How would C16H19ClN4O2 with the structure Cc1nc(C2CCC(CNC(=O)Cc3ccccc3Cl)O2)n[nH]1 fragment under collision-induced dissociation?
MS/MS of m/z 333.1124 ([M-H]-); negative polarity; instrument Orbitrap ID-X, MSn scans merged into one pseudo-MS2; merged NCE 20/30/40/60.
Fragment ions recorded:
333.112 19
207.088 3
181.109 89
150.996 2
125.016 5
122.072 100
121.065 8
96.057 4
95.049 3
82.041 3
66.035 8
41.998 2
41.014 3
